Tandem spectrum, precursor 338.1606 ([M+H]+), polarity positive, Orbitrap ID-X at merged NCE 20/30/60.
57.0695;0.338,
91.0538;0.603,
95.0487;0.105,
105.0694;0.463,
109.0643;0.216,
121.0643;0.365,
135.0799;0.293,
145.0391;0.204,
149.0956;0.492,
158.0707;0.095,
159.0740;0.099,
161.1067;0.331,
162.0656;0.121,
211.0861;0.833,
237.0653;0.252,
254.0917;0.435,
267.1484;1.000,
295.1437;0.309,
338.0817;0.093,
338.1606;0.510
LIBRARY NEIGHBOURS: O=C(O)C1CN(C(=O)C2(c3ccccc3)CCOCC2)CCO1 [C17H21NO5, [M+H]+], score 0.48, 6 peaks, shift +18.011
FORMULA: C18H19N5O2
GROUPS: amide; benzene ring
SMILES: n1nnn(-c2ccc(C(N)=O)cc2)c1Oc1ccc(C(C)(C)C)cc1
NAME: 4-[5-(4-tert-butylphenoxy)-1H-tetraazol-1-yl]benzamide
